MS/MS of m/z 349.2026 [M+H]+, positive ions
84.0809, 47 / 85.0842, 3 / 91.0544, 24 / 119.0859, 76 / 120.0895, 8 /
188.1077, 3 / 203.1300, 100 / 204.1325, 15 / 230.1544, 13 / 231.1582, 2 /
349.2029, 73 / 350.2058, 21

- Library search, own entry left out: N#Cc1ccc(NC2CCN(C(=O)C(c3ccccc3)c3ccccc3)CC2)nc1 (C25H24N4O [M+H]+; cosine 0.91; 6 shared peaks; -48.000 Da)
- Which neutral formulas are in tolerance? C21H24N4O (+0.9 ppm), C17H29FO6 (+1.5 ppm), C15H26F2N4O3 (-5.7 ppm), C13H25FN6O4 (+9.2 ppm), C19H34Cl2O (-9.6 ppm); 36 CHNOPSFCl formulas within 10 ppm
- what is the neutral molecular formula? C21H24N4O
- Which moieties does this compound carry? amide, nitrile, benzene ring, pyridine, piperidine
- Give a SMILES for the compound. CCC(C(=O)N1CCC(Nc2ncccc2C#N)CC1)c1ccccc1
- Chemical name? 2-{[1-(2-phenylbutanoyl)piperidin-4-yl]amino}pyridine-3-carbonitrile
- Instrument: Bruker timsTOF Pro 2
- Which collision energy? 20 eV
- Collision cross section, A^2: 189.1
